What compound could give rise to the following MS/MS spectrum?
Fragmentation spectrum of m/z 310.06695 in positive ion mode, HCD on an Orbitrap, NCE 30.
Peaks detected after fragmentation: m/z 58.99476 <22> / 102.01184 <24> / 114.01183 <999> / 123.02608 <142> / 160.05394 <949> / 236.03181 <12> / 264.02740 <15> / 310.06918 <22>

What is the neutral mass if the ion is [M+H]+? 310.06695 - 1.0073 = 309.0597 Da.
Filtering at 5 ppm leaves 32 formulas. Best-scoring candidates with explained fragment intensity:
C8H16ClN7S2 -0.1 ppm, 55%
C10H13F2N3O4S +0.6 ppm, 99%
C13H15N3O2S2 -2.9 ppm, 100%
C11H9F2N7S -3.7 ppm, 56%
C13H12FN3O3S +4.3 ppm, 99%
Since C13H15N3O2S2 explains more fragment intensity than any rival, it was chosen (-2.9 ppm, RDBE 8).
Working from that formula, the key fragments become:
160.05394 C5H10N3OS+, loss of C8H6OS
123.02608 C7H7S+, loss of C6H9N3O2S
114.01183 C3H4N3S+, loss of C10H12O2S
These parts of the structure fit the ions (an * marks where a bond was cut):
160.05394 *Nc1nnc(COCC)s1
123.02608 *CSc1ccccc1
114.01183 *Cc1nnc(N*)s1
Record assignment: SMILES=CCOCc1nnc(NC(=O)CSc2ccccc2)s1; formula=C13H15N3O2S2
